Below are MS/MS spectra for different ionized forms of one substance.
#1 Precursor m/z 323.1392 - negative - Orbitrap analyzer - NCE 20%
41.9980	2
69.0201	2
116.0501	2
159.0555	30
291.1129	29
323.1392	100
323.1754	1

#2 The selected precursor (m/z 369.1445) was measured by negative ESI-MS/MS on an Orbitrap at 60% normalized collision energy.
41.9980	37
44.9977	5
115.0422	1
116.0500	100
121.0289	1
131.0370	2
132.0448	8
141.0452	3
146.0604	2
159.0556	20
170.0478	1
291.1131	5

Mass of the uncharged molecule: 324.1465 from 323.1392 as [M-H]-, 324.1463 from 369.1445 as [M+HCOO]-.
1. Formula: C19H20N2O3
2. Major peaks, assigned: from the [M+HCOO]- precursor, 291.1131 C18H15N2O2-; 159.0556 C9H7N2O-; 116.0500 C8H6N-; 41.9980 CNO-
3. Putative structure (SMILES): COc1cccc(C(CNC(=O)c2cc3ccccc3[nH]2)OC)c1
